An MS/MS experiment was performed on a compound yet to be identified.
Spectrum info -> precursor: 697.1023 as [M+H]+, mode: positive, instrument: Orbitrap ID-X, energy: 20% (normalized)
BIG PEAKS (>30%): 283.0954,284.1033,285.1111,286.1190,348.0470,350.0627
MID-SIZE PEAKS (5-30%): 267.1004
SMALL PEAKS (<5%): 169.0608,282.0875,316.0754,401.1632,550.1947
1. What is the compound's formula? C30H28N6O6S4
2. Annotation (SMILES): CN1C(=O)C23CC4(C56CC78SSC(CO)(C(=O)N7C5Nc5ccccc56)N(C)C8=O)c5ccccc5NC4N2C(=O)C1(CO)SS3
3. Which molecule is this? Chaetocin
